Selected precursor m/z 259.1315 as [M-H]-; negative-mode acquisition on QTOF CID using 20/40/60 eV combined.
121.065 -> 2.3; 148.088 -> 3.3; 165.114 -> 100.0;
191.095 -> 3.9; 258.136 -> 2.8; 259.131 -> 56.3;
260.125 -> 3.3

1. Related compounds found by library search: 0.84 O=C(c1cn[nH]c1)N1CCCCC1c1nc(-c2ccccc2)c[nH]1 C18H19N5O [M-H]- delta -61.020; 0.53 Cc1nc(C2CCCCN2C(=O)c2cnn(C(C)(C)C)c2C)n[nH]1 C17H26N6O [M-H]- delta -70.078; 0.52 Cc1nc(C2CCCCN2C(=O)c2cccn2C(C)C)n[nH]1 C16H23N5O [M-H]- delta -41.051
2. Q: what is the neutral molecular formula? C12H16N6O
3. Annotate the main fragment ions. 191.095 C9H11N4O-; 165.114 C8H13N4-; 148.088 C8H10N3-
4. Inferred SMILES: Cc1nc(C2CCCCN2C(=O)c2cn[nH]c2)n[nH]1
